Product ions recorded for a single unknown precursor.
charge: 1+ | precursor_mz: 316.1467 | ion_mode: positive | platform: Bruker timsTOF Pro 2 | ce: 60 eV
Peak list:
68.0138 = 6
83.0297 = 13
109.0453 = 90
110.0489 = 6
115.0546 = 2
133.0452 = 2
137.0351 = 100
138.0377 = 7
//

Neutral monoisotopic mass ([M+H]+): 316.1467 - 1.0073 = 315.1394 Da
Taking C17H18FN3O2 from the 36 candidates at 10 ppm (+3.5 ppm error, RDBE 10).
Fragments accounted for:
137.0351 C6H5N2O2+, loss of C11H14FN
109.0453 C7H6F+, loss of C10H13N3O2; fluorobenzyl
Substructures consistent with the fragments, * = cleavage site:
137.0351 *C(=O)c1cc2n(n1)CCO2
Solution: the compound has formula C17H18FN3O2 and SMILES C1COc2cc(C(=O)NCC3(c4cccc(F)c4)CCC3)nn21.
